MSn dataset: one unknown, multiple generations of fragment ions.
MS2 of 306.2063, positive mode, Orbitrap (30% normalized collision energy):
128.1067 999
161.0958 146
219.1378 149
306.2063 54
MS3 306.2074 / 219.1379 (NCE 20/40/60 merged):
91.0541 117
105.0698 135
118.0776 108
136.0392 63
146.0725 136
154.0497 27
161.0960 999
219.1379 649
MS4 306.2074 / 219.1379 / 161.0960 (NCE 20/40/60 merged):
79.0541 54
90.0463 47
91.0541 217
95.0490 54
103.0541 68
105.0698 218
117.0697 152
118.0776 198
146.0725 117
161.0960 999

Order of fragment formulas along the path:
C18H28NO3+, minus C4H9NO gives C14H19O2+, minus C3H6O gives C11H13O+
adduct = [M+H]+
formula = C18H27NO3
smiles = CC(CN1CCOCC1)OC(=O)c1ccc(C(C)(C)C)cc1
